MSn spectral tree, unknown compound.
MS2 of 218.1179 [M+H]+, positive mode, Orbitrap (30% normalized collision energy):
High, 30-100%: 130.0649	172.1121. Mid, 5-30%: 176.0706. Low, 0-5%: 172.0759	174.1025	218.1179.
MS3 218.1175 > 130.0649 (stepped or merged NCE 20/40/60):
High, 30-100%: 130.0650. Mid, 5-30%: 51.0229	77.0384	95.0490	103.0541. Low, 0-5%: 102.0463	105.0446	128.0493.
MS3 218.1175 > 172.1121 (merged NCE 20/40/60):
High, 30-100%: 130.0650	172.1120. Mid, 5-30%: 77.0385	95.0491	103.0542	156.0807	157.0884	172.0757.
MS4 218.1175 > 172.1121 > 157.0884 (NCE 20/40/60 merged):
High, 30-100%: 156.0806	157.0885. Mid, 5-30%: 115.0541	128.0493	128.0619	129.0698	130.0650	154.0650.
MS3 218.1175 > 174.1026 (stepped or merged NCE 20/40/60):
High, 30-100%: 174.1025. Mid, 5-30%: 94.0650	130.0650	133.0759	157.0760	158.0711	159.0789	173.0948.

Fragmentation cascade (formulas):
C13H16NO2+ -(C4H8O2)-> C9H8N+
C13H16NO2+ -(CH2O2)-> C12H14N+ -(CH3)-> C11H11N+
C13H16NO2+ -(CH2NO)-> C12H14O+
Q: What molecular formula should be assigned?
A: C13H15NO2
Q: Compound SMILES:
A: CC(C)n1cc(CC(=O)O)c2ccccc21
